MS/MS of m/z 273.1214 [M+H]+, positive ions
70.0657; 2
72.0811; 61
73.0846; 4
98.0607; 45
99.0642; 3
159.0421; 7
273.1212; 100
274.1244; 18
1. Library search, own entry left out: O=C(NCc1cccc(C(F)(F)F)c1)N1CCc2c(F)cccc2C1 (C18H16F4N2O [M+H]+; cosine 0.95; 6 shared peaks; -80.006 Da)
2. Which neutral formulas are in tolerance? C13H15F3N2O (+1.7 ppm), C7H17FN4O6 (+3.3 ppm), C12H20ClF3O (-5.0 ppm), C10H16N4O5 (+7.5 ppm), C7H18ClFN6O2 (-8.3 ppm); 25 CHNOPSFCl formulas within 10 ppm
3. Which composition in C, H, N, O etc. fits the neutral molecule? C13H15F3N2O
4. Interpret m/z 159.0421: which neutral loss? C5H10N2O
5. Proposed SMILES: C=CCN(C)C(=O)NCCc1cc(F)c(F)c(F)c1
6. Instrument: Bruker timsTOF Pro 2
7. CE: 20 eV
8. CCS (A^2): 155.4
